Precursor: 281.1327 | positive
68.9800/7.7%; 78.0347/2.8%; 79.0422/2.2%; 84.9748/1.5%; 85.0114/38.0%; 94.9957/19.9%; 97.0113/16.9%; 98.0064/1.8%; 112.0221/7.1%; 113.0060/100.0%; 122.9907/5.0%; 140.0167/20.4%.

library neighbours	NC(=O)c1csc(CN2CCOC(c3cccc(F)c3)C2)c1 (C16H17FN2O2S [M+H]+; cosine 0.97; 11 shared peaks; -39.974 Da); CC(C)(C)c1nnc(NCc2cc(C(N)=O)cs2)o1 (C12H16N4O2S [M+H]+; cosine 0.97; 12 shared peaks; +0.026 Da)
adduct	[M+H]+
neutral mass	280.1245
formula	C14H20N2O2S
precursor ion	C14H21N2O2S+
fragments	140.0167 C6H6NOS+, 122.9907 C6H3OS+, 113.0060 C5H5OS+, 112.0221 C5H6NS+, 97.0113 C5H5S+, 94.9957 C5H3S+, 85.0114 C4H5S+
smiles	NC(=O)c1csc(CN2CCOCC23CCCC3)c1
instrument	Bruker timsTOF Pro 2
collision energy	60 eV
ccs	167.4
